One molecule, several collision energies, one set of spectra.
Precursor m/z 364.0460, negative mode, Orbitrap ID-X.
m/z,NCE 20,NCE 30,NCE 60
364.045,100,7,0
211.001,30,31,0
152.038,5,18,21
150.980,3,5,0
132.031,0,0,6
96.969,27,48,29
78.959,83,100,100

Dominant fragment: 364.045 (C10H12FN5O7P-) at low energy, 78.959 (O3P-) at high energy.
ADDUCT: [M-H]-
FORMULA: C10H13FN5O7P
NAME: fludarabine phosphate
SMILES: Nc1nc(F)nc2c1ncn2C1OC(COP(=O)(O)O)C(O)C1O
